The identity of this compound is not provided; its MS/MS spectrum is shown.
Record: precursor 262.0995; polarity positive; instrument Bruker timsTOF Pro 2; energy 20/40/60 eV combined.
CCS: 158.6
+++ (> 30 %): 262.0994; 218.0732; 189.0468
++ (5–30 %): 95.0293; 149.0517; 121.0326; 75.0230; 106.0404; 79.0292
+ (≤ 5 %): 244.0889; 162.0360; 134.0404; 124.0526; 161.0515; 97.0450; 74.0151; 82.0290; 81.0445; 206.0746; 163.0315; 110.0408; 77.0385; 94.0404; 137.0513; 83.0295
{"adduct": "[M+H]+", "neutral_losses": "H2O (water) to 244.0889", "formula": "C13H12FN3O2", "smiles": "OC1CN(c2nccc(Oc3ccc(F)cc3)n2)C1"}
